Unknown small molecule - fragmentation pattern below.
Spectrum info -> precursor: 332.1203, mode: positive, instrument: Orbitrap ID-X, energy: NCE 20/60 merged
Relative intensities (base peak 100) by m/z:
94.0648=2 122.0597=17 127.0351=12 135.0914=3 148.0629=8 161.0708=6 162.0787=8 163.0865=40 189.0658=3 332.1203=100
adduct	[M+H]+
neutral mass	331.1132
precursor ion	C17H16F2N3O2+
fragments	163.0865 C9H11N2O+; 162.0787 C9H10N2O+; 161.0708 C9H9N2O+; 148.0629 C8H8N2O+; 127.0351 C7H5F2+
formula	C17H15F2N3O2
smiles	Cn1ccc2c(cc(C(=O)NCc3cc(F)cc(F)c3)n2C)c1=O
name	N-[(3,5-DIFLUOROPHENYL)METHYL]-1,5-DIMETHYL-4-OXO-1H,4H,5H-PYRROLO[3,2-C]PYRIDINE-2-CARBOXAMIDE
